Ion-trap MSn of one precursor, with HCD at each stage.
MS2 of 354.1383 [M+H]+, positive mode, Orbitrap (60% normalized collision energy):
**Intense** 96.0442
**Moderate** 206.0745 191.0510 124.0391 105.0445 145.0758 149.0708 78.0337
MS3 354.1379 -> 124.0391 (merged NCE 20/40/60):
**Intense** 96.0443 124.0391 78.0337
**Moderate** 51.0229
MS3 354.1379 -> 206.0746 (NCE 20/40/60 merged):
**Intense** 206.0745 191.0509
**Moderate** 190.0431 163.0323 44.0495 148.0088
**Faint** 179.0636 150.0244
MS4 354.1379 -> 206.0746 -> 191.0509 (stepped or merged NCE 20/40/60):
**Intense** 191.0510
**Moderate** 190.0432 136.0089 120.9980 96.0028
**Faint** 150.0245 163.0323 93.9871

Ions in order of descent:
C18H20N5OS+ -(C8H8N2O)-> C10H12N3S+ -(CH3)-> C9H9N3S+
{"formula": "C18H19N5OS", "smiles": "c12cc(CC)sc1ncnc2N1CCN(C(=O)c2ccccn2)CC1"}
